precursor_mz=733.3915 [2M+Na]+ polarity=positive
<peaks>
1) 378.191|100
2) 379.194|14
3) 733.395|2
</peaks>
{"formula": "C19H25N5O2", "instrument": "Bruker timsTOF Pro 2", "collision_energy": "20 eV", "ccs": "275.1"}
